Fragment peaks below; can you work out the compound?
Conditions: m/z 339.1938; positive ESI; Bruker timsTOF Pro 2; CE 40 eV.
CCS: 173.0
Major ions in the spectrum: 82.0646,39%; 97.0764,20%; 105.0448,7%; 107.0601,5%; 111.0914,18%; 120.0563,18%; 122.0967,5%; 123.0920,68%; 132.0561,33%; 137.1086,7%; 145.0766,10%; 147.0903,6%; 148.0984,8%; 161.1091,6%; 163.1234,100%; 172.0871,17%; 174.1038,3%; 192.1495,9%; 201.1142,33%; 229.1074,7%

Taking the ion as [M+H]+, the neutral mass is 339.1938 - 1.0073 = 338.1865 Da.
Filtering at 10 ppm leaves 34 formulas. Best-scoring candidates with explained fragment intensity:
C15H23FN6O2 -0.4 ppm, 98%
C18H22N6O +3.0 ppm, 99%
C17H26N2O5 +7.0 ppm, 99%
Fragments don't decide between C18H22N6O and C17H26N2O5 here. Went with C18H22N6O (+3.0 ppm, RDBE 11).
Main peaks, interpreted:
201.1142 C11H13N4+, loss of C7H10N2O
163.1234 C10H15N2+, loss of C8H8N4O
132.0561 C7H6N3+, loss of C11H17N3O
123.0920 C7H11N2+, loss of C11H12N4O
82.0646 C5H8N+, loss of C13H15N5O
With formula C18H22N6O, the structure that explains the spectrum is Cc1nn(C)c(C)c1C1CCCN1Cc1nc(-c2cccnc2)no1.
